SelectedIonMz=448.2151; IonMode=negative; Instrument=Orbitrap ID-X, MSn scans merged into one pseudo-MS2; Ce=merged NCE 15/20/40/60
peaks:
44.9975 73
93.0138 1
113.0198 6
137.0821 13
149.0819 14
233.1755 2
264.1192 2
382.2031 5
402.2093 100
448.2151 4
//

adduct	[M+HCOO]-
neutral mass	403.2184
formula	C21H27F2N5O
fragments	402.2093 C21H26F2N5O-; 382.2031 C21H25FN5O-; 149.0819 C7H9N4-; 137.0821 C6H9N4-; 113.0198 C6H3F2-
neutral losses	CH2O2 (formic acid from the adduct) to 402.2093
smiles	CCNc1cc(N2CCCC(CCC(=O)NCc3cc(F)cc(F)c3)C2)ncn1
